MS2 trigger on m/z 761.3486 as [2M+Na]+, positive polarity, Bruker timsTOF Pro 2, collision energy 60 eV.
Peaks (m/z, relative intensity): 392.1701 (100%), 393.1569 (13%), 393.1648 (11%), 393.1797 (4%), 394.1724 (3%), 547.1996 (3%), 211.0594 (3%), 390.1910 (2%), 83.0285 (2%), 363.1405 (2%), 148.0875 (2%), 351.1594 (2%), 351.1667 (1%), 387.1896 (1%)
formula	C19H23N5O3
groups	nitrile; urea; piperazine; furan
smiles	CC1CCCC1NC(=O)N1CCN(c2oc(-c3ccco3)nc2C#N)CC1
